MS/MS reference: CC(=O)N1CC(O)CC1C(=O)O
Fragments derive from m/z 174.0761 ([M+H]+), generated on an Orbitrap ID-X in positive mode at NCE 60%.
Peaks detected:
41.038 64
43.018 208
58.065 218
68.049 999
86.060 858
